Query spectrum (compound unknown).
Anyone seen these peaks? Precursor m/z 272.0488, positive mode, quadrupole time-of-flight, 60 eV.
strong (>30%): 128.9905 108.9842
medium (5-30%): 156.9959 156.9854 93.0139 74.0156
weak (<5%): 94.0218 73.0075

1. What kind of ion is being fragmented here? [M+H]+
2. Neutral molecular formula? C12H11ClFNO3
3. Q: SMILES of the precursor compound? O=C(O)CN(C(=O)c1cccc(F)c1Cl)C1CC1
4. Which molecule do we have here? 2-[1-(2-chloro-3-fluorophenyl)-N-cyclopropylformamido]acetic acid
